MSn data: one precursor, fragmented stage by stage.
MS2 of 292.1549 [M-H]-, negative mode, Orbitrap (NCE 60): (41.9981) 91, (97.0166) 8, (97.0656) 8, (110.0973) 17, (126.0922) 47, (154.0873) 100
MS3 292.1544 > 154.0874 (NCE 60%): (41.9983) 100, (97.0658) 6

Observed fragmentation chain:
C16H22NO4- -(C8H10O2)-> C8H12NO2-
Formula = C16H23NO4
Smiles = CCCCCC(=O)NC(Cc1ccc(O)cc1)C(=O)OC
Name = Defensamide
